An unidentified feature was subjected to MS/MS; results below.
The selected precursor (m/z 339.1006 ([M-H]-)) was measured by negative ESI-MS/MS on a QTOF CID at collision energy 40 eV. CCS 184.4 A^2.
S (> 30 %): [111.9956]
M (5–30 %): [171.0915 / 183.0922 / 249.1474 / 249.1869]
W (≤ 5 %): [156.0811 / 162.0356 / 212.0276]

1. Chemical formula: C18H17ClN4O
2. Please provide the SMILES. CCc1c(NC(=O)c2ccncc2Cl)cnn1-c1ccccc1C
